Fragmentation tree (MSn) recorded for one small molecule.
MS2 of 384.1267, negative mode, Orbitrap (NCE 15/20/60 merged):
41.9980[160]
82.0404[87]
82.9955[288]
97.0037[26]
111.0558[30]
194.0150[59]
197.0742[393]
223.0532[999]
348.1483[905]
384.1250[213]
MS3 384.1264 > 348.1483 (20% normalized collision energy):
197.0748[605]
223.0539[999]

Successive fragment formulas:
C16H23ClN5O2S- -(ClH)-> C16H22N5O2S-
ADDUCT: [M+Cl]-
FORMULA: C16H23N5O2S
SMILES: CCCn1nccc1NC(=O)NC(CC)C(=O)NCc1cccs1
